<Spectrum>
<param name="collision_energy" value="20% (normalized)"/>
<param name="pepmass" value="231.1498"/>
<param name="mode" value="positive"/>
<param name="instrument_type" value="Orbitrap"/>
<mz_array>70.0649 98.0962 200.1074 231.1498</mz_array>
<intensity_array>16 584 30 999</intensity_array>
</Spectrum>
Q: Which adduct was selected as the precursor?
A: [M+H]+
Q: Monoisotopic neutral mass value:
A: 230.1419
Q: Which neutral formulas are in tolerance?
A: C11H19FN2O2 (-2.3 ppm), C14H18N2O (+2.7 ppm), C12H23O2P (-4.5 ppm)
Q: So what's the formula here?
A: C14H18N2O
Q: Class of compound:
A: Organoheterocyclic compounds > Indoles and derivatives > Hydroxyindoles
Q: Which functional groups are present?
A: phenol; tertiary amine; benzene ring; indole; piperidine
Q: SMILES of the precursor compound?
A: CN1CCC(c2c[nH]c3ccc(O)cc23)CC1
